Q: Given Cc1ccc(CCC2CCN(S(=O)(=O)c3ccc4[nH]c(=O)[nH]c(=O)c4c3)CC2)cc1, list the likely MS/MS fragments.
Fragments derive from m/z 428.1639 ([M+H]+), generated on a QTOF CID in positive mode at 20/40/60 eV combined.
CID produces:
> 82.065 ... 14
> 84.081 ... 27
> 85.089 ... 16
> 95.023 ... 3
> 98.098 ... 2
> 105.069 ... 8
> 106.030 ... 5
> 145.101 ... 3
> 161.034 ... 12
> 177.029 ... 11
> 202.159 ... 30
> 204.172 ... 3
> 204.178 ... 5
> 224.997 ... 7
> 254.188 ... 3
> 428.164 ... 100
